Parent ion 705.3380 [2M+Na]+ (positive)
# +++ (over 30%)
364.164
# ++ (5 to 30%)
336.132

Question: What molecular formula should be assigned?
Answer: C19H23N3O3
Question: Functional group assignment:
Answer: amide; methoxy; benzene ring; pyrimidine
Question: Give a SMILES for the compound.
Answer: COCCC1(C(=O)Nc2cccc(Cn3cccnc3=O)c2)CCC1
Question: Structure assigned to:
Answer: 1-(2-methoxyethyl)-N-{3-[(2-oxo-1,2-dihydropyrimidin-1-yl)methyl]phenyl}cyclobutane-1-carboxamide
Question: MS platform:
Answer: Bruker timsTOF Pro 2
Question: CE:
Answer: 20/40/60 eV combined
Question: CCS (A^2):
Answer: 256.8
